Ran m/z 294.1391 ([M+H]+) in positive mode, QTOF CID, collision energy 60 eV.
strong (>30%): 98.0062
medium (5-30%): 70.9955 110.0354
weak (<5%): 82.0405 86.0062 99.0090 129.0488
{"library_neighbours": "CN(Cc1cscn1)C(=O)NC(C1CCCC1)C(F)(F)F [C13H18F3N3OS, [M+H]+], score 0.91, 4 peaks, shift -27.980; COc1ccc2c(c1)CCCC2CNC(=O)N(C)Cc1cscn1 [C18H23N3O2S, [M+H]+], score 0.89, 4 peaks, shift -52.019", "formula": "C13H19N5OS", "fragments": "110.0354 C4H4N3O+, 98.0062 C4H4NS+", "smiles": "CN(Cc1cscn1)C(=O)Nc1cnn(C(C)(C)C)c1"}
